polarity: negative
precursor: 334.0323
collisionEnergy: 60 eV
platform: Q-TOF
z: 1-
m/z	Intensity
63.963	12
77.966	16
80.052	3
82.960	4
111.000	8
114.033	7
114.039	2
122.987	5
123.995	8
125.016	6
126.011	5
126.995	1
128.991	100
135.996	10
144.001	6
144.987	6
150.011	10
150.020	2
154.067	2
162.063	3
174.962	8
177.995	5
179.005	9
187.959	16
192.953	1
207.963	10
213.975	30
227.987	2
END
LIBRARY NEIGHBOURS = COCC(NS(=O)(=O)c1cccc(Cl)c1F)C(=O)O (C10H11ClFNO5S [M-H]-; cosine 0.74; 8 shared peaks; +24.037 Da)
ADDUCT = [M-H]-
CANDIDATE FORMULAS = C13H15ClFNO4S (+0.4 ppm), C13H10ClN5O4 (-7.6 ppm), C9H11ClFN7O2S (+8.4 ppm); 96 CHNOPSFCl formulas within 10 ppm
FORMULA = C13H15ClFNO4S
SMILES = CC1CCC(C(=O)O)CN1S(=O)(=O)c1cccc(Cl)c1F
